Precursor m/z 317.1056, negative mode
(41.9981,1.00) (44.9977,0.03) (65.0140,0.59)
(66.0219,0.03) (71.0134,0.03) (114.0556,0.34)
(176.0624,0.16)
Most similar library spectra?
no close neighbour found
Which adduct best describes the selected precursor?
[M-H]-
Candidate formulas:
C15H15FN4O3 (+0.2 ppm), C12H16F2N4O4 (-3.4 ppm), C18H14N4O2 (+3.8 ppm), C10H24ClFN4S2 (+4.3 ppm); 29 CHNOPSFCl formulas within 5 ppm
Elemental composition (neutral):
C15H15FN4O3
Diagnostic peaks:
41.9981 = cyanate
SMILES:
O=C(Nc1ccnn1-c1ccc(F)cc1)NC1CC(C(=O)O)C1
Instrument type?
Orbitrap ID-X
Collision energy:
NCE 60
